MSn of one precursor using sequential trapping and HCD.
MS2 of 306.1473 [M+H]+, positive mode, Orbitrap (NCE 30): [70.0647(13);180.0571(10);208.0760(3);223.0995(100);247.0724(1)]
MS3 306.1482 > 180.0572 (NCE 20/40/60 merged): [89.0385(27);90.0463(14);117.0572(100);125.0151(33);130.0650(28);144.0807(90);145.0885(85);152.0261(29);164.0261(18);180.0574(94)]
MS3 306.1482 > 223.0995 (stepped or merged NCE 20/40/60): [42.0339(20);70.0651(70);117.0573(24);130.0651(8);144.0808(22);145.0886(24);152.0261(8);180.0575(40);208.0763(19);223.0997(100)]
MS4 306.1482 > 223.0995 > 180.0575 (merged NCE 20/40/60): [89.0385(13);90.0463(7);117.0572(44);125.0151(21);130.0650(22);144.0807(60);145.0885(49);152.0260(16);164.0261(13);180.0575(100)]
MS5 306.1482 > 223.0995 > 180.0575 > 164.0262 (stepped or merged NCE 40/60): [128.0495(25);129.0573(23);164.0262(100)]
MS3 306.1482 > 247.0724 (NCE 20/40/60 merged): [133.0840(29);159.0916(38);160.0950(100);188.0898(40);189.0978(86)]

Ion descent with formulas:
C15H21ClN5+ -(C5H10N4)-> C10H11ClN+
C15H21ClN5+ -(C3H5N3)-> C12H16ClN2+ -(C2H5N)-> C10H11ClN+ -(CH4)-> C9H7ClN+
formula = C15H20ClN5
smiles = Cc1ccc(Cl)cc1N1CCN(Cc2nncn2C)CC1
